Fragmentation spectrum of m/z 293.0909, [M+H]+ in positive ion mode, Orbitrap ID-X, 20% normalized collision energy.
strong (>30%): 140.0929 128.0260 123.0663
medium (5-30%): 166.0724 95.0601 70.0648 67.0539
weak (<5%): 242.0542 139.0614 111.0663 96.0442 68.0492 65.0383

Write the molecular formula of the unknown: C12H13ClN6O. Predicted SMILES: C1CC(NC(=O)Nc2cccc(Cl)c2)(c2nn[nH]n2)C1.
